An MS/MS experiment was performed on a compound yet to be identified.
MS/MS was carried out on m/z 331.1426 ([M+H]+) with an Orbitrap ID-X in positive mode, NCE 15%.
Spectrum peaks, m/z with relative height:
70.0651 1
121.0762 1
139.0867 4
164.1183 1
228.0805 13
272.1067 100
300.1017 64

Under [M+H]+, neutral M equals 331.1426 - 1.0073 = 330.1353 Da.
Of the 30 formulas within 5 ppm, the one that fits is C13H22N4O4S (-2.6 ppm, RDBE 5).
Fragments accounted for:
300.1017 C12H18N3O4S+, loss of methylamine (CH5N)
272.1067 C11H18N3O3S+, loss of C2H5NO
228.0805 C9H14N3O2S+, loss of C4H9NO2
Substructures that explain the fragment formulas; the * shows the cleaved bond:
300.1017 *C(=O)CN(C)c1cccc(S(=O)(=O)NCCOCC)n1
272.1067 *CN(C)c1cccc(S(=O)(=O)NCCOCC)n1
228.0805 *CCNS(=O)(=O)c1cccc(N(C)C*)n1
Candidate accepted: CCOCCNS(=O)(=O)c1cccc(N(C)CC(=O)NC)n1, C13H22N4O4S.
